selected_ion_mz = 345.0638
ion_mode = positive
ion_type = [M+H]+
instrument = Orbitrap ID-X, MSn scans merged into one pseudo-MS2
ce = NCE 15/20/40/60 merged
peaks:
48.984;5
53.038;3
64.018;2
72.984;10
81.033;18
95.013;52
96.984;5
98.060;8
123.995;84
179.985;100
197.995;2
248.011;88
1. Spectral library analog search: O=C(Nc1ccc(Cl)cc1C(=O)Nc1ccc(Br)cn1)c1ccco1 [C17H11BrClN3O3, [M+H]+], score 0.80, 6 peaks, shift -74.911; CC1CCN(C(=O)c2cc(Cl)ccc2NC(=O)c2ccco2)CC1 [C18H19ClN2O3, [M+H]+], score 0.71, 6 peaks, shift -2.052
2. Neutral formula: C17H13ClN2O4
3. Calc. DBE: 12
4. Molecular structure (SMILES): c1coc(CNC(=O)c2cc(Cl)ccc2NC(=O)c2ccco2)c1
